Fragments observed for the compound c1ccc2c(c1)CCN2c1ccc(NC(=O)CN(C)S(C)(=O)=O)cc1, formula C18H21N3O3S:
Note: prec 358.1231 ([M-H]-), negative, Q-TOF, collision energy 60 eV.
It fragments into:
+++ (30-100%): 193.0771 [C13H9N2-]	209.1085 [C14H13N2-]
++ (5-30%): 63.9632 [O2S-]	78.9864 [CH3O2S-]	92.0514 [C6H6N-]	116.0508 [C8H6N-]	148.0055	207.0921 [C14H11N2-]	208.1006	280.1471 [C17H18N3O-]
Collision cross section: 194.7
